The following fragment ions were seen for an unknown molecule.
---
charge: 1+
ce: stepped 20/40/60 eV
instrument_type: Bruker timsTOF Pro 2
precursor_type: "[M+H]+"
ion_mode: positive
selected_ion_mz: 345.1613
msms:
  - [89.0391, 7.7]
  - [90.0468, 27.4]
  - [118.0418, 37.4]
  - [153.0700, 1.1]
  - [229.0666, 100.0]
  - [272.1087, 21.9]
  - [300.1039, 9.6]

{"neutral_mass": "344.1536", "precursor_ion": "C19H22FN2O3+", "fragments": "300.1039 C17H15FNO3+, 272.1087 C16H15FNO2+, 229.0666 C14H10FO2+, 118.0418 C8H6O+, 90.0468 C7H6+", "neutral_losses": "C2H7N (dimethylamine or ethylamine) to 300.1039", "formula": "C19H21FN2O3", "rdbe": "10", "groups": "amide; benzene ring; aryl fluoride", "smiles": "c1(COc2cccc(F)c2)cccc(C(=O)NC(C)C(=O)N(C)C)c1"}
